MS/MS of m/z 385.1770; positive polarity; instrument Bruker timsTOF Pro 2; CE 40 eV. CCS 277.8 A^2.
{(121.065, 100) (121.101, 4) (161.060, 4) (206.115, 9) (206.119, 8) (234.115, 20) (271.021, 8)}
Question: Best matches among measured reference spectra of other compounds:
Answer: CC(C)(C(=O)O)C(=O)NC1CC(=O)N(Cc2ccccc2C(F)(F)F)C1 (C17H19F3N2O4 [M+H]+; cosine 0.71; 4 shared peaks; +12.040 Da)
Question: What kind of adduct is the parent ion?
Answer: [M+H]+
Question: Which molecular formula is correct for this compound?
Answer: C21H24N2O5
Question: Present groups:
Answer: amide; methoxy; benzene ring
Question: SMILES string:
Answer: CCN(CC(=O)Nc1ccc2c(c1)OCCO2)C(=O)Cc1ccc(OC)cc1
